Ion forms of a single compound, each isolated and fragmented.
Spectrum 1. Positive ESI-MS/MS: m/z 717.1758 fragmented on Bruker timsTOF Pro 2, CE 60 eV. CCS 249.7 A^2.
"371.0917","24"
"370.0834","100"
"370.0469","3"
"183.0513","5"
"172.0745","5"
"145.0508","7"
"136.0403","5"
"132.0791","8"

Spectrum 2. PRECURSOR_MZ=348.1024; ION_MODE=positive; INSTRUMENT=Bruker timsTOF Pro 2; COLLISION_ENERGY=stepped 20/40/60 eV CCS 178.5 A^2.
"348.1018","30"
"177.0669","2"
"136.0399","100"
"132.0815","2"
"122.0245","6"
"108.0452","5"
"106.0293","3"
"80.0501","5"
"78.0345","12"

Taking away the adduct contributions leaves 347.0933 from 717.1758 as [2M+Na]+; 347.0951 from 348.1024 as [M+H]+.
formula: C16H17N3O4S
fragments: from the [M+H]+ precursor, 136.0399 C7H6NO2+, 122.0245 C6H4NO2+, 108.0452 C6H6NO+, 80.0501 C5H6N+, 78.0345 C5H4N+
smiles: COc1ncccc1C(=O)N1CC(S(=O)(=O)Nc2ccccc2)C1
